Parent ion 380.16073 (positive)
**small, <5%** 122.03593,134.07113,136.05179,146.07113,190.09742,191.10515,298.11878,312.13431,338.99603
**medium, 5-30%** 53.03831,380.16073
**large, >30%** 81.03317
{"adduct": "[M+H]+", "neutral_mass": "379.1532", "candidate_formulas": "C14H26F4NO4P (-0.3 ppm), C21H21N3O4 (+0.7 ppm), C11H27FN3O8P (+3.9 ppm), C11H22FN9O3S (-4.2 ppm), C22H22FN3S (+4.2 ppm); 46 CHNOPSFCl formulas within 5 ppm", "formula": "C21H21N3O4", "fragments": "312.13431 C17H18N3O3+, 81.03317 C5H5O+, 53.03831 C4H5+", "smiles": "c1(Cn2c(C)c(C)c(C#N)c2NC(=O)COc2ccccc2OC)ccco1", "instrument": "Orbitrap ID-X, MSn scans merged into one pseudo-MS2", "collision_energy": "stepped or merged NCE 15/20/40/60"}
